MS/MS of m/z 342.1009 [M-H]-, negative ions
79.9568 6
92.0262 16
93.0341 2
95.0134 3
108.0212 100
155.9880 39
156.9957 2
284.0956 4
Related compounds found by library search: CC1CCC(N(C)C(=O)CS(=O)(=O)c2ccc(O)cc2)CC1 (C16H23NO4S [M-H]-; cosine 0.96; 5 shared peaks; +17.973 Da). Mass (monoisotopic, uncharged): 343.1090. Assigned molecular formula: C15H21NO6S. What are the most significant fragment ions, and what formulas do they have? 284.0956 C13H18NO4S-, 155.9880 C6H4O3S-, 92.0262 C6H4O-, 79.9568 O3S-. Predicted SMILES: CN(CC1CCOCC1)S(=O)(=O)c1ccc(OCC(=O)O)cc1. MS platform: Orbitrap ID-X. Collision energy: NCE 60.
